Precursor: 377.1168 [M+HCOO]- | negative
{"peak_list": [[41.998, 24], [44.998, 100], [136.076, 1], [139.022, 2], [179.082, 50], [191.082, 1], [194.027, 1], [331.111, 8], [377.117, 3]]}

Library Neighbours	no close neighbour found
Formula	C17H20N2O3S
Precursor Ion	C18H21N2O5S-
Name	1-(2-(5-acetylthiophen-2-yl)ethyl)-3-(4-ethoxyphenyl)urea
Smiles	CCOc1ccc(NC(=O)NCCc2ccc(C(C)=O)s2)cc1
Instrument	Orbitrap ID-X
Collision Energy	NCE 15%
